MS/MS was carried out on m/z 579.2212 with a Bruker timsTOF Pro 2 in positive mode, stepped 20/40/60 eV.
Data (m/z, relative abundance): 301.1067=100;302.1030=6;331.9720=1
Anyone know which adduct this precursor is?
[2M+Na]+
Molecular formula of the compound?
C16H14N4O
